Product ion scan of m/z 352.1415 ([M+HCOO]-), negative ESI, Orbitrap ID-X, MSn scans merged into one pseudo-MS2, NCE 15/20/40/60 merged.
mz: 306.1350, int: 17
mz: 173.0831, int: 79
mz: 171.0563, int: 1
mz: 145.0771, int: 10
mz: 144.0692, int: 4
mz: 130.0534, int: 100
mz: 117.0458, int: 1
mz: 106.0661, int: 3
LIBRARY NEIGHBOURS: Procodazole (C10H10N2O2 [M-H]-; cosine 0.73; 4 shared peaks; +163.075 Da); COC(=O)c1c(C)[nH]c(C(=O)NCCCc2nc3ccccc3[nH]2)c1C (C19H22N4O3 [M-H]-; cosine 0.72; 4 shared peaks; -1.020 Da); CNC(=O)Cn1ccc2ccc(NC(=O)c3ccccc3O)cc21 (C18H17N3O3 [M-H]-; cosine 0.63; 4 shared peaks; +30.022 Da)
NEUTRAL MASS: 307.1433
CANDIDATE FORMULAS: C17H17N5O (0.0 ppm), C14H26FNOS2 (-2.2 ppm), C14H18FN5O2 (-3.8 ppm); 11 CHNOPSFCl formulas within 5 ppm
FORMULA: C17H17N5O
FRAGMENTS: 306.1350 C17H16N5O-, 173.0831 C9H9N4-, 130.0534 C8H6N2-
NEUTRAL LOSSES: CH2O2 (formic acid from the adduct) to 306.1350
NAME: DDX3-IN-1
SMILES: Cc1cn(-c2ccc(NC(=O)Nc3ccccc3C)cc2)nn1
